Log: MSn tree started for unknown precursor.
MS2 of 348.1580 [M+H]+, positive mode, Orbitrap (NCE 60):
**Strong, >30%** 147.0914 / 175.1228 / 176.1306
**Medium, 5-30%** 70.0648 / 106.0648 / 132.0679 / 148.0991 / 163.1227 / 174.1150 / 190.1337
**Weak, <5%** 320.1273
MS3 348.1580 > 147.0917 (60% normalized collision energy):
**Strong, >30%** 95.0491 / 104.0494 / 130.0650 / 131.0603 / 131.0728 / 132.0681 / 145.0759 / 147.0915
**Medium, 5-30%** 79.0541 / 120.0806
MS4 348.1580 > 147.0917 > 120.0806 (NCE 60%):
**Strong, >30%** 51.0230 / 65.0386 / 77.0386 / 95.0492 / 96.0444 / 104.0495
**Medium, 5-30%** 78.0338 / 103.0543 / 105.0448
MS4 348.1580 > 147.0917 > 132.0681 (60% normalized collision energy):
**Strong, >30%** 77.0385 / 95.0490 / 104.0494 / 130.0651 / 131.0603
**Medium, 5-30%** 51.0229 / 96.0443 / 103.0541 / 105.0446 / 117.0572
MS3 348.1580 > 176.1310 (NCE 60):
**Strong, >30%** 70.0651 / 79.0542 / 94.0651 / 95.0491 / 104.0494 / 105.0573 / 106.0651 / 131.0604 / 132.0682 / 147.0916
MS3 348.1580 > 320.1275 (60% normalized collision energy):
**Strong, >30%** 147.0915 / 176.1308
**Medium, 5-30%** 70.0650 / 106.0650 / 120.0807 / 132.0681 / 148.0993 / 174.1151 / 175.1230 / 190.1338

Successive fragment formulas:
C17H23ClN5O+ -(C8H12ClN3O)-> C9H11N2+ -(CHN)-> C8H10N+
C17H23ClN5O+ -(C8H12ClN3O)-> C9H11N2+ -(CH3)-> C8H8N2+
C17H23ClN5O+ -(C6H7ClN3O)-> C11H16N2+
C17H23ClN5O+ -(C2H4)-> C15H19ClN5O+
{"formula": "C17H22ClN5O", "smiles": "CCOc1nc(NCc2cc(C)nc(N3CCCC3)c2)ncc1Cl"}
